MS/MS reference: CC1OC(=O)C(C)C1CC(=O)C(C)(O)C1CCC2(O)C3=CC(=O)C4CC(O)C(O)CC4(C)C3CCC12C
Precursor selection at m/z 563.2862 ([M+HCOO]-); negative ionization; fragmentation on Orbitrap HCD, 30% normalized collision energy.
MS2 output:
m/z | 517.2783 | 473.2885 | 405.2253 | 401.1429 | 347.1838 | 319.1889 | 269.1011 | 161.0449
Abund | 100 | 20 | 18 | 27 | 17 | 27 | 27 | 14
annotation | C29H41O8- | C28H41O6- | C23H33O6- | - | C20H27O5- | C19H27O4- | - | -
